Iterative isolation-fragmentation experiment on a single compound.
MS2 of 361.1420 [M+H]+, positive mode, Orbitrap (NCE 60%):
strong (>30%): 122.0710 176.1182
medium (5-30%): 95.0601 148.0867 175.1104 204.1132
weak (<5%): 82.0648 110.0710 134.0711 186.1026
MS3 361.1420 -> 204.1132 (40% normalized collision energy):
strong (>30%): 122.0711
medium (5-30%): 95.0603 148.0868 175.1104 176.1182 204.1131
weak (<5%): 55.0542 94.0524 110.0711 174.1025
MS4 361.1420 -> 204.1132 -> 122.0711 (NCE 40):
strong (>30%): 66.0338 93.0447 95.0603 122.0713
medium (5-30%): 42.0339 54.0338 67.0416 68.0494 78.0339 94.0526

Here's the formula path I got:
C18H22ClN4O2+ -(C7H8ClNO)-> C11H14N3O+ -(C5H6O)-> C6H8N3+
FORMULA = C18H21ClN4O2
NAME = N-(5-chloro-2-methoxyphenyl)-1-(6-methylpyridazin-3-yl)piperidine-4-carboxamide
SMILES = N(C(=O)C1CCN(c2ccc(C)nn2)CC1)c1cc(Cl)ccc1OC
